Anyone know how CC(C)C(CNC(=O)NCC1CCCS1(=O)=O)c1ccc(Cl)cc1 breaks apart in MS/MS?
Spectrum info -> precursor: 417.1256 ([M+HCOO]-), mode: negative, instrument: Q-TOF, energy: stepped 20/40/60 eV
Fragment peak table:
strong [> 30 %]: 371.120; 417.126; 239.095. medium [5–30 %]: 191.049; 148.044; 131.017.
